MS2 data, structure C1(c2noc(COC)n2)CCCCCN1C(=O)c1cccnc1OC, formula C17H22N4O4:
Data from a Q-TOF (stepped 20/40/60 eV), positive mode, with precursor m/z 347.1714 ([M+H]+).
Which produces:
big peaks (>30%)	136.040 [C7H6NO2+]
mid-size peaks (5-30%)	78.034 [C5H4N+], 80.049 [C5H6N+], 233.130 [C13H17N2O2+], 291.111 [C13H15N4O4+], 347.174 [C17H23N4O4+]
small peaks (<5%)	98.097 [C6H12N+], 106.028 [C6H4NO+], 108.044 [C6H6NO+], 122.025 [C6H4NO2+]
CCS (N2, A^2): 178.6
